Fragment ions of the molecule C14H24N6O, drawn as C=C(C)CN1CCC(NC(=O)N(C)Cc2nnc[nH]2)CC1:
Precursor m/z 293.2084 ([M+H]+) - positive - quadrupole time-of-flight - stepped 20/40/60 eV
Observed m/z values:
#Mass|Relative intensity
70.041|10
82.041|3
82.066|4
113.083|14
125.071|13
138.128|9
181.134|100
293.209|16
